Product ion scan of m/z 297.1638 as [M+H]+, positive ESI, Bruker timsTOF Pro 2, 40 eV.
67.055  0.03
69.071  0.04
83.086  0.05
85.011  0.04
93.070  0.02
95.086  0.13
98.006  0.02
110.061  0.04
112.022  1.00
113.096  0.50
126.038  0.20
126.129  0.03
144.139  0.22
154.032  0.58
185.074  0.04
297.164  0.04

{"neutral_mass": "296.1558", "candidate_formulas": "C8H24N8S2 (0.0 ppm), C23H20 (+0.1 ppm), C15H24N2O2S (+2.3 ppm), C12H23ClF2N4 (-4.8 ppm), C17H25ClO2 (+7.5 ppm); 23 CHNOPSFCl formulas within 10 ppm", "formula": "C15H24N2O2S", "fragments": "154.032 C7H8NOS+; 113.096 C7H13O+; 112.022 C5H6NS+", "smiles": "Cc1ncsc1CCC(=O)N(C)CCC1CCOCC1"}
